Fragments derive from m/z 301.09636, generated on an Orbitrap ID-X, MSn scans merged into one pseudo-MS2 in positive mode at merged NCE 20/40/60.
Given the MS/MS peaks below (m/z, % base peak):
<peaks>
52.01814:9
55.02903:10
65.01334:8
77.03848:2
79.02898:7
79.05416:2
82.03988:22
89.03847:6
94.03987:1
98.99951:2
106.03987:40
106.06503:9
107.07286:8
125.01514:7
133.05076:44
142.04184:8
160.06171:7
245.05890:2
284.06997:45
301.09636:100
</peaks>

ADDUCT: [M+H]+
NEUTRAL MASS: 300.0890
PRECURSOR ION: C14H14ClN6+
FRAGMENTS: 284.06997 C14H11ClN5+, 142.04184 C7H9ClN+, 133.05076 C6H5N4+, 107.07286 C7H9N+, 106.06503 C7H8N+
NEUTRAL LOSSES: H3N (ammonia) to 284.06997
DIAGNOSTIC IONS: 125.01514 = chlorobenzyl
FORMULA: C14H13ClN6
RDBE: 11
GROUPS: aniline nitrogen; benzene ring; pyrimidine; aryl chloride
SMILES: Cc1ccc(Nc2nc(NC)nc3nccnc23)cc1Cl
